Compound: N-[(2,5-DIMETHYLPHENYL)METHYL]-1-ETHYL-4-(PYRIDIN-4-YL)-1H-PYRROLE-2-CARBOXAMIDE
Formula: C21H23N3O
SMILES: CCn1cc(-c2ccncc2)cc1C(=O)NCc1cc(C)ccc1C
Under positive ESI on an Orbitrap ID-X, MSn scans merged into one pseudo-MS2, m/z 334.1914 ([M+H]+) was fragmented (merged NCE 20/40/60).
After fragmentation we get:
334.191 44
200.082 44
199.086 64
173.107 57
171.092 12
171.055 100
158.084 45
157.076 61
155.060 10
144.081 18
143.060 50
142.052 53
130.065 36
119.085 14
116.049 51
115.042 16
91.054 17
89.038 47
63.023 26
